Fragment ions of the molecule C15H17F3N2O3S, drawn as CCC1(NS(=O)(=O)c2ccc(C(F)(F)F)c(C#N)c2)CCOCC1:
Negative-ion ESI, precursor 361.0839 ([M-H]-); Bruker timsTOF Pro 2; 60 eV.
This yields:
110.0038 , 5
118.0094 , 5
130.0099 , 26 [C8HFN-]
150.0164 , 68 [C8H2F2N-]
154.0540 , 4
164.0322 , 4
169.0771 , 8
170.0228 , 100 [C8H3F3N-]
Collision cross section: 170.0
